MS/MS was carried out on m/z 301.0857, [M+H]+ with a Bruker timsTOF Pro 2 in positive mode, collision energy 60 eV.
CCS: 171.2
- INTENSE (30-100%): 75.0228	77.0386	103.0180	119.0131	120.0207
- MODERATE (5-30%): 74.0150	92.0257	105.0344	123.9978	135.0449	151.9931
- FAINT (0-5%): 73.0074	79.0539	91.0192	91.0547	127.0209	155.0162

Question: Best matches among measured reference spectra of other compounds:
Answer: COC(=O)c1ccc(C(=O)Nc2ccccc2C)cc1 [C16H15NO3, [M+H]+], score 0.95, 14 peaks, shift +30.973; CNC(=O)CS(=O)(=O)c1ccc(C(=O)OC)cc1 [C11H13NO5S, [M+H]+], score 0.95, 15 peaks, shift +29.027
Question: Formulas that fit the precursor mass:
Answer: C12H16N2O5S (+1.4 ppm), C15H15F3OS (-3.8 ppm), C16H8N6O (+8.2 ppm), C11H17N4O2PS (-8.5 ppm), C16H16N2S2 (+9.8 ppm); 59 CHNOPSFCl formulas within 10 ppm
Question: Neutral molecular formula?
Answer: C12H16N2O5S
Question: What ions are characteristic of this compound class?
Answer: 105.0344 = benzoyl, 77.0386 = phenyl
Question: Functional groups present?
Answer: ester; amide; methoxy; sulfonamide; benzene ring
Question: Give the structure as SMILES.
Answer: C(NS(=O)(=O)c1ccc(C(=O)OC)cc1)C(=O)NCC
